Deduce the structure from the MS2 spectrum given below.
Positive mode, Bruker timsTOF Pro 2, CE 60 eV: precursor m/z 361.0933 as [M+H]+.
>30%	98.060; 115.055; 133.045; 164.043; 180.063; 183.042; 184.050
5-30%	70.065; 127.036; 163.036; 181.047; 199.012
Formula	C16H16ClF3N2O2
Name	N-{1-[2-chloro-5-(trifluoromethyl)phenyl]cyclopropyl}-1-methyl-5-oxopyrrolidine-3-carboxamide
Smiles	CN1CC(C(=O)NC2(c3cc(C(F)(F)F)ccc3Cl)CC2)CC1=O
